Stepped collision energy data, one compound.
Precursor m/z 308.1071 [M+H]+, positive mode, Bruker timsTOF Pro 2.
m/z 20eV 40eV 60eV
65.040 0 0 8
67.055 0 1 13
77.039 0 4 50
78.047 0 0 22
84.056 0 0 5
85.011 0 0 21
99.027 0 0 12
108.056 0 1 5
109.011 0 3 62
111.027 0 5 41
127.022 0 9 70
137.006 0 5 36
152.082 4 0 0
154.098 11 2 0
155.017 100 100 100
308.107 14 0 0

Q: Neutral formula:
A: C14H17N3O3S
Q: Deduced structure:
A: Cc1nc(C2CCN(Cc3cc(C(=O)O)sc3C)C2)no1
